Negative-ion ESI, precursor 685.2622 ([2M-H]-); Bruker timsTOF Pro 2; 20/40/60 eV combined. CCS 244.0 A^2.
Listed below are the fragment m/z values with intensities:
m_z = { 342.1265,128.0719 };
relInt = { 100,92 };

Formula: C15H19F2N3O4
Fragments: 128.0719 C6H10NO2-
Rdbe: 7
Smiles: O=C(O)C1CCN(C(=O)NCc2cccnc2OCC(F)F)CC1
